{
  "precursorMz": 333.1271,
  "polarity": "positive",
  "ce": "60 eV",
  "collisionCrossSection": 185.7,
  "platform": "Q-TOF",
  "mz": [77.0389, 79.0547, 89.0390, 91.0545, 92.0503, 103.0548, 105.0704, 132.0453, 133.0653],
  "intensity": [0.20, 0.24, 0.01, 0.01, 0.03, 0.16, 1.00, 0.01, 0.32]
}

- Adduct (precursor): [M+H]+
- Neutral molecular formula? C17H20N2O3S
- Give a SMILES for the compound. Cc1cc(C)cc(C(=O)Nc2ccc(CNS(C)(=O)=O)cc2)c1
